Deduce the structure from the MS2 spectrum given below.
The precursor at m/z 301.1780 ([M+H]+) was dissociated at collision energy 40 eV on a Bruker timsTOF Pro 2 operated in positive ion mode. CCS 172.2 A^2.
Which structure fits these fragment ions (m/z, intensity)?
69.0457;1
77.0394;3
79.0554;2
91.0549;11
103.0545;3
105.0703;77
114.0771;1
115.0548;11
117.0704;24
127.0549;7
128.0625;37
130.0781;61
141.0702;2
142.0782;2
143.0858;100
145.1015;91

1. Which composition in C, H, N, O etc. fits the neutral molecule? C15H20N6O
2. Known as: N-[(2-methyl-2H-1,2,3,4-tetrazol-5-yl)methyl]-3-[(4-methylphenyl)methyl]azetidine-1-carboxamide
3. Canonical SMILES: C(=O)(NCc1nnn(C)n1)N1CC(Cc2ccc(C)cc2)C1
